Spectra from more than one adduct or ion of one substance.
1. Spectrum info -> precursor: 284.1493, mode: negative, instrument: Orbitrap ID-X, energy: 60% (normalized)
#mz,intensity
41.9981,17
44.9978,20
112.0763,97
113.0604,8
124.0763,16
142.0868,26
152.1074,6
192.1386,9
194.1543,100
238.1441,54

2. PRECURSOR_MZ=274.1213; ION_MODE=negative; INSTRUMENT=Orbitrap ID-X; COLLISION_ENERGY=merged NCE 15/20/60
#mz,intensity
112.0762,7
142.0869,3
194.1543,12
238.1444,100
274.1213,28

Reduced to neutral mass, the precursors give 239.1511 from 284.1493 as [M+HCOO]-, 239.1519 from 274.1213 as [M+Cl]-.
formula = C13H21NO3
fragments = from the [M+Cl]- precursor, 238.1444 C13H20NO3-; 194.1543 C12H20NO-; 112.0762 C6H10NO-
name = 4-cyclopentaneamidocyclohexane-1-carboxylic acid
smiles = O=C(O)C1CCC(NC(=O)C2CCCC2)CC1
